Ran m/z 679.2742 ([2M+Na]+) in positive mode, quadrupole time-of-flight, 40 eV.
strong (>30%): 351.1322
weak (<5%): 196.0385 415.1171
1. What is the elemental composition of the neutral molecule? C18H20N2O4
2. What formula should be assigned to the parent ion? C36H40N4NaO8+
3. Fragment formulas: 351.1322 C18H20N2NaO4+
4. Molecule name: 3-(methoxymethyl)-1-(quinoline-8-carbonyl)piperidine-3-carboxylic acid
5. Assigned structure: c12ncccc1cccc2C(=O)N1CCCC(COC)(C(=O)O)C1
